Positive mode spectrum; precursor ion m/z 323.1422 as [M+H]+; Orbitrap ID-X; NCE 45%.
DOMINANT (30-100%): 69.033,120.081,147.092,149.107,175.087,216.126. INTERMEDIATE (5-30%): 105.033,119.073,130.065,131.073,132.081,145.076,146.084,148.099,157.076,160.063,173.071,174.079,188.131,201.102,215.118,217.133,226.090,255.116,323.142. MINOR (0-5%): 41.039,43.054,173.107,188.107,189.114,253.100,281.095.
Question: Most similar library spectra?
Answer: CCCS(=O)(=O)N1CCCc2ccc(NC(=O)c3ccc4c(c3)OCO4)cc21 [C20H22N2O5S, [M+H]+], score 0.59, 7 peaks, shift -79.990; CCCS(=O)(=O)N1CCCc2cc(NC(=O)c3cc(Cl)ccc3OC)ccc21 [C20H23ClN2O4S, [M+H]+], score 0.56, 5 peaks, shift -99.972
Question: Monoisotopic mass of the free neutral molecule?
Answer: 322.1351
Question: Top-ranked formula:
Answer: C16H22N2O3S
Question: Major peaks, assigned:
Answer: 216.126 C13H16N2O+, 175.087 C10H11N2O+, 69.033 C4H5O+
Question: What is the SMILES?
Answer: CC(C)S(=O)(=O)Nc1ccc2c(c1)CN(C(=O)C1CC1)CC2
